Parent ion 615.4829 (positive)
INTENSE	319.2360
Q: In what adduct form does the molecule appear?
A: [2M+Na]+
Q: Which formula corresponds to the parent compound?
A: C17H32N2O2
Q: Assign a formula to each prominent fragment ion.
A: 319.2360 C17H32N2NaO2+
Q: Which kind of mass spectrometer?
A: Bruker timsTOF Pro 2
Q: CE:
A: 40 eV
Q: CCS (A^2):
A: 255.4
